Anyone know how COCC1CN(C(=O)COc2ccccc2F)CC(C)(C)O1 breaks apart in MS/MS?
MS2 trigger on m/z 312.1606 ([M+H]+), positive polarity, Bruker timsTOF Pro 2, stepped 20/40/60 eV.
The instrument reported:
114.0925 | 10 (C6H12NO+); 125.0406 | 9 (C7H6FO+); 186.1135 | 8 (C9H16NO3+); 240.1042 | 10 (C12H15FNO3+); 280.1349 | 23 (C15H19FNO3+)
294.1505 | 18 (C16H21FNO3+); 312.1612 | 100 (C16H23FNO4+)
